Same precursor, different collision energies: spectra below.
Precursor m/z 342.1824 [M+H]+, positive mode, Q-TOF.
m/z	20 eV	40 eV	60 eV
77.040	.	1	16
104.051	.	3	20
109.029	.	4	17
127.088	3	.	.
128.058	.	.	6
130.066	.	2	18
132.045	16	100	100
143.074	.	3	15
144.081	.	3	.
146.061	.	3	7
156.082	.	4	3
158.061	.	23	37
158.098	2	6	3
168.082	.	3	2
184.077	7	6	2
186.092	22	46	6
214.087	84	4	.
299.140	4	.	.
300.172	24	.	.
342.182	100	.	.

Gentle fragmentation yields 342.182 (C19H24N3O3+) as the main ion, while stronger fragmentation makes 132.045 (C8H6NO+) the main ion.
Question: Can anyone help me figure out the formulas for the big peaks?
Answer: 300.172 C17H22N3O2+; 214.087 C13H12NO2+; 186.092 C12H12NO+; 158.061 C10H8NO+; 143.074 C10H9N+; 132.045 C8H6NO+; 130.066 C9H8N+; 109.029 C6H5O2+
Question: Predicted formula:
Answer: C19H23N3O3
Question: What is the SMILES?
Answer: c1c(CN2CCN(C(C)=O)CC2)cccc1NC(=O)c1occc1C
